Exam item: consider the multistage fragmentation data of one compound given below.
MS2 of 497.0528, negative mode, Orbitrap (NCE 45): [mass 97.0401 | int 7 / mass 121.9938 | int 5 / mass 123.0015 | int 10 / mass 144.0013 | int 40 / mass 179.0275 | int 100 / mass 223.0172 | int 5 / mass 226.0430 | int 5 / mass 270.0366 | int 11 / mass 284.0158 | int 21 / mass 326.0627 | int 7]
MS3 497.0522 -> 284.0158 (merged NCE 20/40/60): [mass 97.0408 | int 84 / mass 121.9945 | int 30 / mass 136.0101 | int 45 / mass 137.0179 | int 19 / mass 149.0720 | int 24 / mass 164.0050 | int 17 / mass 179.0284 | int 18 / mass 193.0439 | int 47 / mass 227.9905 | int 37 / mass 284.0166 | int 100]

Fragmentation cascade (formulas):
C20H19ClFN4O4S2- -(C8H8FN3OS)-> C12H11ClNO3S-
Give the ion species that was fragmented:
[M-H]-
Which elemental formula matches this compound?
C20H20ClFN4O4S2
Putative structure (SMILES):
CCc1nc(-c2csc(S(=O)(=O)N3CCCC(C(=O)Nc4ccc(F)c(Cl)c4)C3)c2)no1
